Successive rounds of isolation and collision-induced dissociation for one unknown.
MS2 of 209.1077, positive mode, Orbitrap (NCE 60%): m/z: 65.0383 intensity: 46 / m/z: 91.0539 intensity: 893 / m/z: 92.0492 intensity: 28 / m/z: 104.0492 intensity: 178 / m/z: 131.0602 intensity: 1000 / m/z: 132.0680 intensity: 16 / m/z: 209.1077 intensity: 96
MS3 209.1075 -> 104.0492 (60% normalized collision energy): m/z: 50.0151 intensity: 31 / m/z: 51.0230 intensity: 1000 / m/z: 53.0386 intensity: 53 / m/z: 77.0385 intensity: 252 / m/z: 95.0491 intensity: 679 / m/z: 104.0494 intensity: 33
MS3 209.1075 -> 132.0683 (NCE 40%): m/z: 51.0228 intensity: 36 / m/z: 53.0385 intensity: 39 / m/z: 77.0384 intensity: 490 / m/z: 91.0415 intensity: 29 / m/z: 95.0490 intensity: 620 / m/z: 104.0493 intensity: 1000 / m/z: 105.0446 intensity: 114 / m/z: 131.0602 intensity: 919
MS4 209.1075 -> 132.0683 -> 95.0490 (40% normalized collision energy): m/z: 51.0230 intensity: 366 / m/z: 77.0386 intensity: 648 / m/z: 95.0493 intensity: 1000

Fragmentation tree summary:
C14H13N2+ -(C6H5)-> C8H8N2+
{"adduct": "[M+H]+", "formula": "C14H12N2", "class": "Benzimidazoles", "smiles": "c1ccccc1Cc1nc2ccccc2[nH]1", "name": "Bendazol", "reported_from": "Illicium verum"}
